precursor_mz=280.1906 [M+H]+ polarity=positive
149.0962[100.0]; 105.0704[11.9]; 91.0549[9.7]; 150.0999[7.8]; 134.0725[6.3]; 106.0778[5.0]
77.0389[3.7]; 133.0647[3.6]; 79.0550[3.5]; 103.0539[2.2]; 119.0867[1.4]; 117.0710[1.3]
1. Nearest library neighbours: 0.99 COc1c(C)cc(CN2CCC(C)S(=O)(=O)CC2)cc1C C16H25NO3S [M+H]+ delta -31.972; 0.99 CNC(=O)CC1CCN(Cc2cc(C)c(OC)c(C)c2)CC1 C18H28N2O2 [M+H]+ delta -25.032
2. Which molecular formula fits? C16H25NO3
3. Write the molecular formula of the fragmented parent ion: C16H26NO3+
4. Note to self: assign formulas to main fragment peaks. 149.0962 C10H13O+; 134.0725 C9H10O+; 106.0778 C8H10+; 105.0704 C8H9+; 91.0549 C7H7+
5. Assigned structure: COc1c(C)cc(CNCC2(O)CCOCC2)cc1C
6. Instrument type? Bruker timsTOF Pro 2
7. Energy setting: stepped 20/40/60 eV
8. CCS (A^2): 235.8
